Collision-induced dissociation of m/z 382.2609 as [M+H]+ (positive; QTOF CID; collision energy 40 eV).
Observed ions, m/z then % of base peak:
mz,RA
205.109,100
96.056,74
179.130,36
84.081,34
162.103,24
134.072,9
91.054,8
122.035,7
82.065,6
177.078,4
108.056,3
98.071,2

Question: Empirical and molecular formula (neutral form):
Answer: C22H31N5O
Question: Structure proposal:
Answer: CCCC(CCc1ccccc1)NC(=O)N1CCC(Nc2cccnn2)CC1
